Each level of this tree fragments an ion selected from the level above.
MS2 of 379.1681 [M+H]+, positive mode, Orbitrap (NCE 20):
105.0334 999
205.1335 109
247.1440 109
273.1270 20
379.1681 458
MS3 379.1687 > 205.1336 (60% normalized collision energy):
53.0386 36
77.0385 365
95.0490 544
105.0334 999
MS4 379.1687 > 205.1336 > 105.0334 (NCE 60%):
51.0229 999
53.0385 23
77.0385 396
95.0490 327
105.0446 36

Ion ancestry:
C19H27N2O4S+ -(C7H10O3S)-> C12H17N2O+ -(C5H12N2)-> C7H5O+
formula: C19H26N2O4S
name: 1-(4-benzoyl-1,4-diazepan-1-yl)-2-(cyclopentanesulfonyl)ethan-1-one
smiles: O=C(CS(=O)(=O)C1CCCC1)N1CCCN(C(=O)c2ccccc2)CC1
